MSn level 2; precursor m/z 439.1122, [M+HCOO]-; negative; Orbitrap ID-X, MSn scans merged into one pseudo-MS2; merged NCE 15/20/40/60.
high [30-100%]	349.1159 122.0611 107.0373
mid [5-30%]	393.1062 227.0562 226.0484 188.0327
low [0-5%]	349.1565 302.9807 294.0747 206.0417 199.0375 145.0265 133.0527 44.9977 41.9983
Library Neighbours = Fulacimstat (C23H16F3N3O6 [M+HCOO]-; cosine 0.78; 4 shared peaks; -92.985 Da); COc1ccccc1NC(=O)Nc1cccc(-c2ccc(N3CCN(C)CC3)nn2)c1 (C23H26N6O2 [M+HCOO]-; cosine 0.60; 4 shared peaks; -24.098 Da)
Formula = C19H17F3N2O4
Precursor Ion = C20H18F3N2O6-
Neutral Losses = CH2O2 (formic acid from the adduct) to 393.1062
Diagnostic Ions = 41.9983 = cyanate
Smiles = N(CC1CN(c2ccc(OC)cc2)C(=O)O1)C(=O)c1cccc(C(F)(F)F)c1
